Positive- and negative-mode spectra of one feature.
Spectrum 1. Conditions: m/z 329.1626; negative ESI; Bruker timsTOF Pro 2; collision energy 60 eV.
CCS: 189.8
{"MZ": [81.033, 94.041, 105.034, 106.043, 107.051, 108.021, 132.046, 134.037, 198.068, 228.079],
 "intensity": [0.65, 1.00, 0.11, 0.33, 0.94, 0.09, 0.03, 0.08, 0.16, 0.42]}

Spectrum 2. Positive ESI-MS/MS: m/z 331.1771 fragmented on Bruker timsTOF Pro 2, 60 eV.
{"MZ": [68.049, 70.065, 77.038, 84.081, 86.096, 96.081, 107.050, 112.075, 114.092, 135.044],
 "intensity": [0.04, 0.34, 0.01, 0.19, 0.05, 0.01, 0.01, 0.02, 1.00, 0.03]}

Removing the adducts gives 330.1699 from 329.1626 as [M-H]-, 330.1698 from 331.1771 as [M+H]+.
formula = C17H22N4O3
fragments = from the [M-H]- precursor, 228.079 C12H10N3O2-; 107.051 C7H7O-; 106.043 C5H4N3-; 94.041 C4H4N3-; 81.033 C5H5O-
name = 2-hydroxy-5-methyl-N-{1-[2-(morpholin-4-yl)ethyl]-1H-pyrazol-4-yl}benzamide
smiles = Cc1ccc(O)c(C(=O)Nc2cnn(CCN3CCOCC3)c2)c1
